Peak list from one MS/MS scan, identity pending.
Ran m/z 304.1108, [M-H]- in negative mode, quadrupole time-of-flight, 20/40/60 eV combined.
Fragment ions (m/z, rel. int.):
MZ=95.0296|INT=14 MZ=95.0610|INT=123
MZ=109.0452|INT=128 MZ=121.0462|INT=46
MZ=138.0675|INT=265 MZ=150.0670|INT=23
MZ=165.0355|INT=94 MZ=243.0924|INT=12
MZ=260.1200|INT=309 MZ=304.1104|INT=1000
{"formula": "C15H16FN3O3", "smiles": "CCn1cc(C(=O)NC(Cc2ccc(F)cc2)C(=O)O)cn1"}
